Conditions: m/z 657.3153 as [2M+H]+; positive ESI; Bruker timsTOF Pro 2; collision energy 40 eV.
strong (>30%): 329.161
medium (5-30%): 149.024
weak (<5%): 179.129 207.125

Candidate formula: C17H20N4O3. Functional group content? amide, benzene ring, piperidine. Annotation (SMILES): CCn1cnnc1C1CCN(C(=O)c2ccc3c(c2)OCO3)CC1. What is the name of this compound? 1-(1,3-dioxaindane-5-carbonyl)-4-(4-ethyl-4H-1,2,4-triazol-3-yl)piperidine.
